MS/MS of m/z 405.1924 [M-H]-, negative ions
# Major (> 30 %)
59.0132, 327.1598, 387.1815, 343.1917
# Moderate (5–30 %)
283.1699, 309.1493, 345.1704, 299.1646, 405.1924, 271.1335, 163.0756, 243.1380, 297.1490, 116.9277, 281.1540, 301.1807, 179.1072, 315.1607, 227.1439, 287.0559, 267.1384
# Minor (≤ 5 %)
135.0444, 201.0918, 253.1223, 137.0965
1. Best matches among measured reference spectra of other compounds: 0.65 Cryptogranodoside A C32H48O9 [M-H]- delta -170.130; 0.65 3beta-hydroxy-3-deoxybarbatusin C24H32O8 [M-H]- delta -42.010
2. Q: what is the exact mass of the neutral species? 406.1992
3. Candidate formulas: C11H26F4N10S (-0.5 ppm), C13H32FN4O7P (+1.0 ppm), C18H35ClN4S2 (+1.3 ppm), C22H30O7 (+1.3 ppm), C18H34F4OS2 (+2.4 ppm); 52 CHNOPSFCl formulas within 5 ppm
4. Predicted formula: C22H30O7
5. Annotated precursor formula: C22H29O7-
6. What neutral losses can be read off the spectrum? H2O (water) to 387.1815
7. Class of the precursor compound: Lipids and lipid-like molecules / Prenol lipids
8. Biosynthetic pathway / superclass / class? Terpenoids > Diterpenoids
9. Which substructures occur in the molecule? ester, ketone, alcohol
10. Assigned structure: C=C1C(=O)C23C(O)C1CCC2C12COC3(O)C(O)C1C(C)(C)CCC2OC(C)=O
11. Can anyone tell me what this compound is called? Lasiokaurin
12. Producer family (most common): Lamiaceae
13. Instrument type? Orbitrap ID-X
14. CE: merged NCE 20/30/60
